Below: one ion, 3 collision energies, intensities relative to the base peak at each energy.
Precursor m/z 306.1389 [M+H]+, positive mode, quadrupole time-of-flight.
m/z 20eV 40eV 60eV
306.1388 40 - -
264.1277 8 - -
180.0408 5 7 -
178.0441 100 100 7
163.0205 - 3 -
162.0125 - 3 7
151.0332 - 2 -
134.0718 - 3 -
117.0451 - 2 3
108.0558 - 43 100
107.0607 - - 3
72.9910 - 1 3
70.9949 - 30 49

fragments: 178.0441 C8H8N3S+
formula: C14H19N5OS
name: 1-(4-{[2-(1-methyl-1H-pyrazol-4-yl)-1,3-thiazol-4-yl]methyl}piperazin-1-yl)ethan-1-one
smiles: CC(=O)N1CCN(Cc2csc(-c3cnn(C)c3)n2)CC1
